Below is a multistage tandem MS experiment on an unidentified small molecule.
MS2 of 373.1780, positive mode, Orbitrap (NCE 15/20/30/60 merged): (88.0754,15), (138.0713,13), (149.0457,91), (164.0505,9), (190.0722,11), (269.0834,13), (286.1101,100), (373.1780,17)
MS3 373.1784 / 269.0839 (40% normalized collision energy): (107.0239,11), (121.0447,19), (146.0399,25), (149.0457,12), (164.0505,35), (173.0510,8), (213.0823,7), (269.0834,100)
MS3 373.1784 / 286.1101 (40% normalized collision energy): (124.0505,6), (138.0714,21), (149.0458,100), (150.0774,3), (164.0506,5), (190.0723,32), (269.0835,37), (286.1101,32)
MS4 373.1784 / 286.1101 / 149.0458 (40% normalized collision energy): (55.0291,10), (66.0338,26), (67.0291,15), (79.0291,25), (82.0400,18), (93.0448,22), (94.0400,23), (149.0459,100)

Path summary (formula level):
C18H22FN6O2+, minus C4H12N2O gives C14H10FN4O+
C18H22FN6O2+, minus C4H9NO gives C14H13FN5O+, minus C8H8FN gives C6H5N4O+
Ion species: [M+H]+
What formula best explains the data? C18H21FN6O2
Structure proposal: c1(C(CNc2nc3c(cnn3C)c(=O)[nH]2)N2CCOCC2)ccc(F)cc1
